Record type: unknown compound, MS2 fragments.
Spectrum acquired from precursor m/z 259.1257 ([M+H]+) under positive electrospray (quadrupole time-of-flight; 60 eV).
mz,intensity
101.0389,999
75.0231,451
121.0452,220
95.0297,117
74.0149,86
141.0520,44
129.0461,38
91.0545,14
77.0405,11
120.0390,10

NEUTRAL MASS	258.1180
PRECURSOR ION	C12H17F2N2O2+
FORMULA	C12H16F2N2O2
SMILES	O=C(NCCCO)NCCc1cc(F)ccc1F
NAME	1-[2-(2,5-difluorophenyl)ethyl]-3-(3-hydroxypropyl)urea
